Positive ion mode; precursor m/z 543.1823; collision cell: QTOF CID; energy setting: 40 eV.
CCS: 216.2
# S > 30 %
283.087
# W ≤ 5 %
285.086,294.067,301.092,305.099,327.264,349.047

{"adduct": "[2M+Na]+", "neutral_mass": "260.0961", "formula": "C14H13FN2O2"}
